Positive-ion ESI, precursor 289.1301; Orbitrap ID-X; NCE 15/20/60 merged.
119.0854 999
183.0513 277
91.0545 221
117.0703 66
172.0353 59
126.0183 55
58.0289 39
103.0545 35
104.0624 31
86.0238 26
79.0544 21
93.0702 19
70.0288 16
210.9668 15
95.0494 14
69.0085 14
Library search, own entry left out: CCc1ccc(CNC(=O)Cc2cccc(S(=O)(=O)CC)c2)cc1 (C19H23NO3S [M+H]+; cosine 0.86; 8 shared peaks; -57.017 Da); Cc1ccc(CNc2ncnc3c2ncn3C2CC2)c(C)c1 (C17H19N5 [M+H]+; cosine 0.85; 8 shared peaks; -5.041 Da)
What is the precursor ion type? [M+H]+
Which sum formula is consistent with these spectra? C14H16N4O3
Fragment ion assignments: 183.0513 C6H7N4O3+; 119.0854 C9H11+; 117.0703 C9H9+; 91.0545 C7H7+; 58.0289 C2H4NO+
Elucidated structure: n1nn(CC(=O)O)cc1C(=O)NCc1c(C)cccc1C
